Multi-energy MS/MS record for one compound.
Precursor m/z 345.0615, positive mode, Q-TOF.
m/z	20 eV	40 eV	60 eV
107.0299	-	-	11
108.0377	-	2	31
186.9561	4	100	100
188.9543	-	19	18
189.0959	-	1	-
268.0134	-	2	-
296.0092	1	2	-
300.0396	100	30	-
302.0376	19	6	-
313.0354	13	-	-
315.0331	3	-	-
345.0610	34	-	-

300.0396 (C13H16BrFNO+) dominates at low energy and 186.9561 (C7H5BrF+) at high energy.
Fragmented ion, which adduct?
[M+H]+
Major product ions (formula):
313.0354 C13H15BrFN2O+; 300.0396 C13H16BrFNO+; 186.9561 C7H5BrF+; 108.0377 C7H5F+; 107.0299 C7H4F+
Candidate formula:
C14H18BrFN2O2
Q: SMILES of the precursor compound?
C(OC)C1(C(N)=O)CCCN1Cc1cccc(Br)c1F
